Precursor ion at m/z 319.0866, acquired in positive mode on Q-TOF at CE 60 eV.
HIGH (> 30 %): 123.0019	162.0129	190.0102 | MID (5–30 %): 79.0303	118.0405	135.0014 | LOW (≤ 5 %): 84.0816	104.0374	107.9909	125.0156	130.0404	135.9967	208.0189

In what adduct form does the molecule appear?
[M+H]+
Assigned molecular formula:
C14H14N4O3S
Give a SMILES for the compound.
O=C(O)C1CCCN(C(=O)c2csc(-c3ncccn3)n2)C1
